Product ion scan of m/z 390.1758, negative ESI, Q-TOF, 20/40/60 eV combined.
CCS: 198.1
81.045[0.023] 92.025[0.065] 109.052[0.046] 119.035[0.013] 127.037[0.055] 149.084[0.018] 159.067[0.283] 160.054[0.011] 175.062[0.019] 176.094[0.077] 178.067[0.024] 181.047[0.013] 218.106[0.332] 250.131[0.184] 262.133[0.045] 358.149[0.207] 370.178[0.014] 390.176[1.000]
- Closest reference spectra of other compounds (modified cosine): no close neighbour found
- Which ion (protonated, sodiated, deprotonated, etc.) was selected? [M-H]-
- Formulas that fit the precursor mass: C19H23F2N5O2 (+2.8 ppm), C12H28F2N5O5P (+8.9 ppm), C17H22F5N5 (+9.0 ppm); 79 CHNOPSFCl formulas within 10 ppm
- Which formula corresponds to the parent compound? C19H23F2N5O2
- What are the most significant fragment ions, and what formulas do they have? 358.149 C18H18F2N5O-; 262.133 C12H16N5O2-; 250.131 C11H16N5O2-; 176.094 C8H10N5-; 159.067 C8H7N4-; 127.037 C7H5F2-; 109.052 C4H5N4-; 92.025 C4H2N3-
- Double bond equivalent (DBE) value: 10
- What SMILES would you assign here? COC1CN(c2ccnc(N)n2)CC1NC(=O)CCCc1cc(F)ccc1F
